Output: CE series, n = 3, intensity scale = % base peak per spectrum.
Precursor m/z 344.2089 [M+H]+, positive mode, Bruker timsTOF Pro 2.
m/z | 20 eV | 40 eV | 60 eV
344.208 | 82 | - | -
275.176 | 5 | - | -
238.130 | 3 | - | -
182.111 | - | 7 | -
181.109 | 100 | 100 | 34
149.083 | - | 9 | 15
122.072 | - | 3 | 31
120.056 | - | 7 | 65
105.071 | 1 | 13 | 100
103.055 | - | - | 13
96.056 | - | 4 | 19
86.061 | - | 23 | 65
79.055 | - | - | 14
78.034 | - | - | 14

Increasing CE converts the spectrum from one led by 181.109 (C8H13N4O+) to one led by 105.071 (C8H9+).
Which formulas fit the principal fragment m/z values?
181.109 C8H13N4O+; 149.083 C7H9N4+; 122.072 C6H8N3+; 120.056 C6H6N3+; 105.071 C8H9+; 103.055 C8H7+; 96.056 C4H6N3+; 86.061 C4H8NO+
What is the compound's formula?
C18H25N5O2
What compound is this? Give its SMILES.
COC1CC(c2ncn[nH]2)N(CC(=O)N(C)Cc2ccccc2C)C1
